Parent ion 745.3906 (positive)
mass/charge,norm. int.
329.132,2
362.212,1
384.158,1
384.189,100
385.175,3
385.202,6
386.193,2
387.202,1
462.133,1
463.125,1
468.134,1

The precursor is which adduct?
[2M+Na]+
Which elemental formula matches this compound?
C19H27N3O4
Interpreted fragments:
384.189 C19H27N3NaO4+
Which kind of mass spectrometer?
Bruker timsTOF Pro 2
CE:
20 eV
